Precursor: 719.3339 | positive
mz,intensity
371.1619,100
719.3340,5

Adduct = [2M+Na]+
Neutral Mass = 348.1719
Formula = C15H28N2O5S
Rdbe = 3
Instrument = Bruker timsTOF Pro 2
Collision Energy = 20 eV
Ccs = 261.0
